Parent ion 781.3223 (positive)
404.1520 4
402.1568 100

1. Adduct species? [2M+Na]+
2. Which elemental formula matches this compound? C19H26ClN3O3
3. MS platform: Bruker timsTOF Pro 2
4. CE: 40 eV
5. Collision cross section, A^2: 272.0
